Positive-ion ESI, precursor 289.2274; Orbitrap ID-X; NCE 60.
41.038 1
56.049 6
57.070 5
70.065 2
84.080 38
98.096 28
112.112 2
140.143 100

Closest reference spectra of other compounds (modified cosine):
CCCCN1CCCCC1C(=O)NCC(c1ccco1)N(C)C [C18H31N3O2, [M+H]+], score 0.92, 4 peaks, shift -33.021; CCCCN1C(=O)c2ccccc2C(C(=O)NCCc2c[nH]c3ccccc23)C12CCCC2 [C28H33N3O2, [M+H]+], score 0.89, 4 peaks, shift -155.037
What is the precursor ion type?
[M+H]+
Exact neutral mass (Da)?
288.2202
Formula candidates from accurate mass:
C18H28N2O (-0.1 ppm), C15H29FN2O2 (-4.1 ppm)
Which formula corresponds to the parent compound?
C18H28N2O
Interpreted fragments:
140.143 C9H18N+, 98.096 C6H12N+, 84.080 C5H10N+, 57.070 C4H9+, 56.049 C3H6N+
Are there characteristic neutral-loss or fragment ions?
84.080 = tetrahydropyridinium (piperidine type); 57.070 = butyl cation
Note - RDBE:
6
What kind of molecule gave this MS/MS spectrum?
Organic acids and derivatives > Carboxylic acids and derivatives > Amino acids, peptides, and analogues
Translate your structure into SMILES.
CCCCN1CCCCC1C(=O)Nc1c(C)cccc1C
What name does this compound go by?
Levobupivacaine
